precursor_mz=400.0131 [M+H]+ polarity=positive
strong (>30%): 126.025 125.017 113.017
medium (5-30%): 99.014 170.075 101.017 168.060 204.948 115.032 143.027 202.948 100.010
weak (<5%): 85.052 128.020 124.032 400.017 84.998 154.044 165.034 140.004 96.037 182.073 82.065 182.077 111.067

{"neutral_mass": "399.0052", "formula": "C15H15BrFN3O2S", "precursor_ion": "C15H16BrFN3O2S+", "fragments": "170.075 C7H12N3S+; 126.025 C5H6N2S+; 125.017 C5H5N2S+; 115.032 C4H7N2S+; 113.017 C4H5N2S+; 101.017 C3H5N2S+; 85.052 C4H7NO+; 84.998 C3H3NS+", "smiles": "O=C(COc1ccc(Br)cc1F)N1CCN(c2nccs2)CC1", "instrument": "Bruker timsTOF Pro 2", "collision_energy": "40 eV", "ccs": "177.8"}
